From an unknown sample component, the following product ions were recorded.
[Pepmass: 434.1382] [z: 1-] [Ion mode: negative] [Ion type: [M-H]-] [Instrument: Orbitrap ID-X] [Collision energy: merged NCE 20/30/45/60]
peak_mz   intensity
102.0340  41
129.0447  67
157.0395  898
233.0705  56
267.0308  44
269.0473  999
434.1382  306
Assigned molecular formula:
C23H22ClN5O2
Structure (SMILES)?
Cc1nn(C)c(C)c1CNC(=O)c1[nH]c2ccccc2c1NC(=O)c1ccc(Cl)cc1
